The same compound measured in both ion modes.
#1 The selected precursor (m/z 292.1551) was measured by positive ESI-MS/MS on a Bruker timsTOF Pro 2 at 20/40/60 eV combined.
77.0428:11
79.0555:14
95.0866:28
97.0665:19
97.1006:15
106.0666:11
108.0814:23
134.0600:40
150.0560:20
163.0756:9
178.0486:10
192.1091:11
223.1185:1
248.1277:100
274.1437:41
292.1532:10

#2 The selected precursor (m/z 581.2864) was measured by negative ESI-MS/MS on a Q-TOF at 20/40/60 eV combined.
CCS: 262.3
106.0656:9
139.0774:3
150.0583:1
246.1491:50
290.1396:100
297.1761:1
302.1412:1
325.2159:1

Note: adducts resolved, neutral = 291.1478 from 292.1551 as [M+H]+; 291.1468 from 581.2864 as [2M-H]-.
formula	C16H21NO4
fragments	from the [2M-H]- precursor, 290.1396 C16H20NO4-, 246.1491 C15H20NO2-, 106.0656 C7H8N-
name	2-methyl-4-(2,4,5-trimethyloxolane-3-amido)benzoic acid
smiles	Cc1cc(NC(=O)C2C(C)OC(C)C2C)ccc1C(=O)O
